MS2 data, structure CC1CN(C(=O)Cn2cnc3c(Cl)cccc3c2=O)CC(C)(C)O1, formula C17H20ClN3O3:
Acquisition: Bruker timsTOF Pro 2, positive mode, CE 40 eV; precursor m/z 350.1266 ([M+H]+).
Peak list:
142.1231;1.00 C8H16NO+, 193.0170;0.28 C9H6ClN2O+, 112.1128;0.22 C7H14N+, 350.1274;0.22 C17H21ClN3O3+, 128.1077;0.21 C7H14NO+, 221.0121;0.14 C10H6ClN2O2+, 166.0060;0.09, 195.0332;0.08 C9H8ClN2O+, 110.0972;0.06 C7H12N+, 84.0811;0.05 C5H10N+, 163.0068;0.05 C8H4ClN2+, 170.1176;0.03 C9H16NO2+
Ion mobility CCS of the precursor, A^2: 184.0
